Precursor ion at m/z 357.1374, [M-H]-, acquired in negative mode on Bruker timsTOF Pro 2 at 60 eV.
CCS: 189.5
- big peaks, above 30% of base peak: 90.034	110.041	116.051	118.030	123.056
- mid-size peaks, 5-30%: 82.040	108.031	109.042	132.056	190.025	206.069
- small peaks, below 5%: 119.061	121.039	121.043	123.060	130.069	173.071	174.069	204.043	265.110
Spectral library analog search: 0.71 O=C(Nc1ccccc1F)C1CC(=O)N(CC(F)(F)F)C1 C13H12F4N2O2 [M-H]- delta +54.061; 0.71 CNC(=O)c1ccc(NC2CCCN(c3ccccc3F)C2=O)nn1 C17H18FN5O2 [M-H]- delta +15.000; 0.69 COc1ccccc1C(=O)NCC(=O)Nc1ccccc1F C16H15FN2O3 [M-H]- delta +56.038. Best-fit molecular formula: C18H19FN4O3. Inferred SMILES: Cn1cc(C(N)=O)cc1C(=O)NC1CCCN(c2ccccc2F)C1=O.
